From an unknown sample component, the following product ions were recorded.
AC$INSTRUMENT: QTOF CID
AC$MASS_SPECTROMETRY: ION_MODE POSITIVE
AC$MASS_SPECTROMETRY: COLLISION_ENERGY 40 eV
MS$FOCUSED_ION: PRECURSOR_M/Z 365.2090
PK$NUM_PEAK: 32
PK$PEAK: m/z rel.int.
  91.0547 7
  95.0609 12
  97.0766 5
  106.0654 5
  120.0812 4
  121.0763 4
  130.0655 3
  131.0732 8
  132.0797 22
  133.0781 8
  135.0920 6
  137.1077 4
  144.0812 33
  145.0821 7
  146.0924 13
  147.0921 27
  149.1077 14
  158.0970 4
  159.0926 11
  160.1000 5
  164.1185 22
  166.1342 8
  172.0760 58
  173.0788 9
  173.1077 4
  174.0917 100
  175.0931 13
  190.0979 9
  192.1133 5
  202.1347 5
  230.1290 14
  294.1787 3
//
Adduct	[M+H]+
Formula	C20H24N6O
Smiles	Cc1cccc(-n2nnc(C(=O)N3CCCC(c4cc(C)n[nH]4)C3)c2C)c1
